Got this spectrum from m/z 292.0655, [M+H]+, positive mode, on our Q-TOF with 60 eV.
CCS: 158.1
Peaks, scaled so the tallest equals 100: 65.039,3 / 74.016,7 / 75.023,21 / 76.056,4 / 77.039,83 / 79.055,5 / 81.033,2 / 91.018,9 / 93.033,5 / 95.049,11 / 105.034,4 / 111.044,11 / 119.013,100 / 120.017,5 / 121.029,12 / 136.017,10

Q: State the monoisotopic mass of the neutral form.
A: 291.0577
Q: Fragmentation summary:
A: 119.013 C7H3O2+; 95.049 C6H7O+; 75.023 C6H3+
Q: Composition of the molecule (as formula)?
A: C11H14FNO5S
Q: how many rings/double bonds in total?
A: 5
Q: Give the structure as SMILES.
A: COc1cc(C(=O)O)ccc1S(=O)(=O)N(C)CCF
